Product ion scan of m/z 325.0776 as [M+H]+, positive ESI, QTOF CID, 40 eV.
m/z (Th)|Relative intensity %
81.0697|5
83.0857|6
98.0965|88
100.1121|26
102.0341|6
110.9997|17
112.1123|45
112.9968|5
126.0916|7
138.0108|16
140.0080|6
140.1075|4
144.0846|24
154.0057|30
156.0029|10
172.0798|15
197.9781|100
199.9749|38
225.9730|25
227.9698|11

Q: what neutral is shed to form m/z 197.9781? C7H13NO. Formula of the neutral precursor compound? C15H17ClN2O2S. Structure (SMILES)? C1CCN(C(=O)CSc2nc3cc(Cl)ccc3o2)CC1C. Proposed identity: 2-[(5-chloro-1,3-benzoxazol-2-yl)sulfanyl]-1-(3-methylpiperidin-1-yl)ethan-1-one.
